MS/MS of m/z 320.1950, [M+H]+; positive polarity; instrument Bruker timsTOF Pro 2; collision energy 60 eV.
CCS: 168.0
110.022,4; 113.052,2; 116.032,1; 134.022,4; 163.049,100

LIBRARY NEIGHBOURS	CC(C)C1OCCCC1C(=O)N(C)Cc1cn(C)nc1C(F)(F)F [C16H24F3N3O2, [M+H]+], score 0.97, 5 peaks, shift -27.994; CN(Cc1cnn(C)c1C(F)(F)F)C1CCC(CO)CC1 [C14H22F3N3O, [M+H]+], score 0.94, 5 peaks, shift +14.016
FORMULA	C15H24F3N3O
FRAGMENTS	163.049 C6H6F3N2+; 134.022 C5H3F3N+
SMILES	CC(C)C1(CO)CCCN(Cc2cnn(C)c2C(F)(F)F)C1
